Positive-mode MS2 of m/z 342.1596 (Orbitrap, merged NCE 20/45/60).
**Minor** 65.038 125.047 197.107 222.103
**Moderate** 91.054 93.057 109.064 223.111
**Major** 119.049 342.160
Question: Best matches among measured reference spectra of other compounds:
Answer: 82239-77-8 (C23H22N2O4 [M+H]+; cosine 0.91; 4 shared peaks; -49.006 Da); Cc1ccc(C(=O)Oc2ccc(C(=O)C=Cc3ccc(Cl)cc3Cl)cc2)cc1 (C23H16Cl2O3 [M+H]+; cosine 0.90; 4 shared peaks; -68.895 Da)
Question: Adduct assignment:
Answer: [M+H]+
Question: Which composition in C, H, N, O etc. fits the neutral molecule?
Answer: C22H19N3O
Question: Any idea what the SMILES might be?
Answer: Cc1cccc(C(=O)Nc2c(-c3ccccc3)nc3cc(C)ccn23)c1
Question: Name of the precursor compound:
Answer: 3-methyl-N-{7-methyl-2-phenylimidazo[1,2-a]pyridin-3-yl}benzamide
